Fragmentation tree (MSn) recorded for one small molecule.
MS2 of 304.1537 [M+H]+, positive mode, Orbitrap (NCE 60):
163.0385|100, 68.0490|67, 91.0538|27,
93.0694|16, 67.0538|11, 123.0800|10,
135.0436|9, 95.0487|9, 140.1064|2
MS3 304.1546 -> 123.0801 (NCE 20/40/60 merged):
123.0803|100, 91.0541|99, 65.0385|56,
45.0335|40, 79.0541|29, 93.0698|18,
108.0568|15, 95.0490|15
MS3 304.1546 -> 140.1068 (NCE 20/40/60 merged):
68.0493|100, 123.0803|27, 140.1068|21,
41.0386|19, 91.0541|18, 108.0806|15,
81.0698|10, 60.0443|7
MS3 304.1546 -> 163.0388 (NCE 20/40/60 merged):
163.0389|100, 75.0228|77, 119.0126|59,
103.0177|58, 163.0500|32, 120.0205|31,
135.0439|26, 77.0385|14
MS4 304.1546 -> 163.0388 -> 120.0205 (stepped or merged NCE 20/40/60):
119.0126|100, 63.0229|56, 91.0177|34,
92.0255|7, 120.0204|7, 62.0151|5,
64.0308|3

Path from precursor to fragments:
C17H22NO4+ -(C9H11NO3)-> C8H11O+
C17H22NO4+ -(C9H8O3)-> C8H14NO+
C17H22NO4+ -(C8H15NO)-> C9H7O3+ -(C2H3O)-> C7H4O2+
- Write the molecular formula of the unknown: C17H21NO4
- Annotation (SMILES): N1(C(=O)c2ccc(C(=O)OC)cc2)C2CCC1CC(OC)C2
